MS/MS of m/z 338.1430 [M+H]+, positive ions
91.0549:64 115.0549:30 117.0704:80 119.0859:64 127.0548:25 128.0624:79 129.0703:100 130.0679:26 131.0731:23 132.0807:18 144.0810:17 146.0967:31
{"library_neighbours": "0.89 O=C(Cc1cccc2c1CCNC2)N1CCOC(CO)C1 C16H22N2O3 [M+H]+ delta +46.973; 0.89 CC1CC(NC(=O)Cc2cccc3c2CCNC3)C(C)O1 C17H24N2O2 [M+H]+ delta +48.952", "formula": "C17H23NO4S", "fragments": "146.0967 C10H12N+, 129.0703 C10H9+, 128.0624 C10H8+, 127.0548 C10H7+, 119.0859 C9H11+, 117.0704 C9H9+, 115.0549 C9H7+, 91.0549 C7H7+", "diagnostic_ions": "91.0549 = benzyl/tropylium", "groups": "amide, sulfone, alcohol, benzene ring", "smiles": "C(O)C1c2ccccc2CCN1C(=O)CC1(CS(C)(=O)=O)CC1", "instrument": "Bruker timsTOF Pro 2", "collision_energy": "60 eV", "ccs": "175.0"}
